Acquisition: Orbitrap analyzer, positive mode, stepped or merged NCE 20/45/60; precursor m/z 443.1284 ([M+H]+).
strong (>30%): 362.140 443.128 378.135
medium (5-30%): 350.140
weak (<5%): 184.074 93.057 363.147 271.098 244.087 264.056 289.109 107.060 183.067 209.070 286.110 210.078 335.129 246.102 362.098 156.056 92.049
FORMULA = C23H18N6O2S
FRAGMENTS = 363.147 C23H17N5+; 362.140 C23H16N5+; 93.057 C6H7N+
NAME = CDK2 inhibitor 73
SMILES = NS(=O)(=O)c1ccc(Nc2nc(-c3cccc(-c4ccccc4)c3)c3[nH]cnc3n2)cc1
